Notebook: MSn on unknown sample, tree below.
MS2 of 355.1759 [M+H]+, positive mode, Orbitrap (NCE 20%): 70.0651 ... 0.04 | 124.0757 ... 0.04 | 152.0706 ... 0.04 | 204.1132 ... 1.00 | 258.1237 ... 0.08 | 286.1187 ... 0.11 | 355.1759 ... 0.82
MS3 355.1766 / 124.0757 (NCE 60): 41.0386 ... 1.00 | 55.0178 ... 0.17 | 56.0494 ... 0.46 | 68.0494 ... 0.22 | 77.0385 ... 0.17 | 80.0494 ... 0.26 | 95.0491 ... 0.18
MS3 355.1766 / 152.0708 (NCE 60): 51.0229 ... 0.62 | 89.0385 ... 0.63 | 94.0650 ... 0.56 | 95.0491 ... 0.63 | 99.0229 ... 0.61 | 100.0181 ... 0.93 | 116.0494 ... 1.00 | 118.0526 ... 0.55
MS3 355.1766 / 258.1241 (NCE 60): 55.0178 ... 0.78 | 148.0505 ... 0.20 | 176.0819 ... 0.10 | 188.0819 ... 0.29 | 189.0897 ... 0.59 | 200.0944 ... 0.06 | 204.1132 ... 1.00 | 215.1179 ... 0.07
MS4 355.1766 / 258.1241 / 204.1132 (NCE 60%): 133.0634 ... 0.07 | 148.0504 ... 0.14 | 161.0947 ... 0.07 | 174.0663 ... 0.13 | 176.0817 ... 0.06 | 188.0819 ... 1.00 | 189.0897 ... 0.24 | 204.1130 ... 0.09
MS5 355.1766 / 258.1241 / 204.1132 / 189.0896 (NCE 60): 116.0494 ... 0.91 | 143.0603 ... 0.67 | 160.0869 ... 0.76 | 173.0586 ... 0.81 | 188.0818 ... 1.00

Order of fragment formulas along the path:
C19H23N4O3+, minus C12H13N3O2 gives C7H10NO+
C19H23N4O3+, minus C5H7NO gives C14H16N3O2+, minus C3H2O gives C11H14N3O+, minus CH3 gives C10H11N3O+
1. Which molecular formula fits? C19H22N4O3
2. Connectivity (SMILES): CC1CCCc2cc(-c3noc(C4CC(=O)N(C5CC5)C4)n3)c(=O)[nH]c21
